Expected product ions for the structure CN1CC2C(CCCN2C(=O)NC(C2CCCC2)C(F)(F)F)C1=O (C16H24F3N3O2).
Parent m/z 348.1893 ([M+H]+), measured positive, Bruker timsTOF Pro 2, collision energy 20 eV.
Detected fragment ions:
[124.077,2]  [153.103,12]  [155.119,28]  [181.098,100]
[348.190,44]
Ion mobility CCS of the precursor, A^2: 180.8
